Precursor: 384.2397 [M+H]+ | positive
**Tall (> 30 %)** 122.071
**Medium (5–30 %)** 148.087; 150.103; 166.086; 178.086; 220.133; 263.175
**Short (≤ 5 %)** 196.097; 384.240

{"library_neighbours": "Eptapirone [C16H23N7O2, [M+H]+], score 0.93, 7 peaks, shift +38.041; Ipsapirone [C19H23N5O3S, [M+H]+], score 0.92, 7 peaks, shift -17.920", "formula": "C21H29N5O2", "fragments": "263.175 C15H23N2O2+; 220.133 C13H18NO2+; 178.086 C10H12NO2+; 166.086 C9H12NO2+; 150.103 C8H12N3+; 148.087 C8H10N3+; 122.071 C6H8N3+", "class": "Organoheterocyclic compounds > Diazinanes > Piperazines", "smiles": "O=C1C2C3CCC(C3)C2C(=O)N1CCCCN1CCN(c2ncccn2)CC1", "name": "Tandospirone", "instrument": "Orbitrap ID-X", "collision_energy": "45% (normalized)"}
